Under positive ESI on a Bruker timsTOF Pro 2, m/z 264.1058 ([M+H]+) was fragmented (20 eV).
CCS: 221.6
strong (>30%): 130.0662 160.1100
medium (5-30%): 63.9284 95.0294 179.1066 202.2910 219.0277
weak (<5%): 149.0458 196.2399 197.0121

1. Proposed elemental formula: C14H17NO2S
2. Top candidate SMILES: O=S(=O)(C1CC1)N1CC2(CCC2)c2ccccc21
3. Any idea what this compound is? 1'-(cyclopropanesulfonyl)-1',2'-dihydrospiro[cyclobutane-1,3'-indole]
